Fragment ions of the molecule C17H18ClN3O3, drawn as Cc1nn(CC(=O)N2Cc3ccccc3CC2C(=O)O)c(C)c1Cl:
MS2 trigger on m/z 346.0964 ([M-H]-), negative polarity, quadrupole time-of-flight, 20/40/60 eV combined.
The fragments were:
105.070:30 129.022:999 130.066:56 132.081:24 141.022:71 143.038:89 158.061:51 169.018:238 176.072:873 266.132:24 302.107:996 328.088:56 346.098:639
Ion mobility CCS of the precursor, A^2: 185.2
